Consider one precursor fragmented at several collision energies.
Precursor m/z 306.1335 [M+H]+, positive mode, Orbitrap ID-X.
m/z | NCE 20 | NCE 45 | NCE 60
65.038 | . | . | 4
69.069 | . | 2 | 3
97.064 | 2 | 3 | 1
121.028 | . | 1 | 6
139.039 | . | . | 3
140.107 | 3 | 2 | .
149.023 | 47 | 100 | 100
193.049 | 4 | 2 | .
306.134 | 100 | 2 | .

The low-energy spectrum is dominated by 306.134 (C16H20NO5+), the high-energy spectrum by 149.023 (C8H5O3+).
Q: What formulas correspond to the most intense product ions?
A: 149.023 C8H5O3+
Q: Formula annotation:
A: C16H19NO5
Q: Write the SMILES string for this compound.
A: c1(C(=O)N2CCOC3(CCOCC3)C2)ccc2c(c1)OCO2
